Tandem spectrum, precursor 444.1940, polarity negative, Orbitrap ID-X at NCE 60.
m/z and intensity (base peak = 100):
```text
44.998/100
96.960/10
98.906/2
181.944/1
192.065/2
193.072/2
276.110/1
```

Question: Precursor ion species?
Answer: [M+HCOO]-
Question: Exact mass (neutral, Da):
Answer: 399.1958
Question: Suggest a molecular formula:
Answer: C22H26FN3O3
Question: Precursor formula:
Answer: C23H27FN3O5-
Question: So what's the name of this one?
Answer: N-{[3-fluoro-4-(pyridin-3-yloxy)phenyl]methyl}-3-(oxan-4-yl)pyrrolidine-1-carboxamide
Question: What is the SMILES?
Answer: O=C(NCc1ccc(Oc2cccnc2)c(F)c1)N1CCC(C2CCOCC2)C1
